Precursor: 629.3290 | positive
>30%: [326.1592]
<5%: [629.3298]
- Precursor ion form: [2M+Na]+
- Assigned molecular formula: C15H21N5O2
- Major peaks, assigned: 326.1592 C15H21N5NaO2+
- Instrument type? Bruker timsTOF Pro 2
- Which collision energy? 20/40/60 eV combined
- Collision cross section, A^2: 270.9
